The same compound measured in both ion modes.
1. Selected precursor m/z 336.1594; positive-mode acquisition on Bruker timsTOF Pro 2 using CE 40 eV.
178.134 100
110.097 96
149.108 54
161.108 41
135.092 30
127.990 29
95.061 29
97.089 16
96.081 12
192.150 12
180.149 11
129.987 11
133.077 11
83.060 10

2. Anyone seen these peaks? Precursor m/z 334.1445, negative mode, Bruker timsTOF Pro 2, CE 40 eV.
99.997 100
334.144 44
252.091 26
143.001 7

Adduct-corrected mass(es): 335.1521 from 336.1594 as [M+H]+; 335.1518 from 334.1445 as [M-H]-.
Question: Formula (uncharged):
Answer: C16H22ClN5O
Question: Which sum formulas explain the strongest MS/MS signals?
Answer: from the [M+H]+ precursor, 178.134 C10H16N3+, 161.108 C10H13N2+, 149.108 C9H13N2+, 135.092 C8H11N2+, 110.097 C7H12N+
Question: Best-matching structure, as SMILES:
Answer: CN1CCCC(CNC(=O)c2cc(Cl)c[nH]2)C1c1ccnn1C
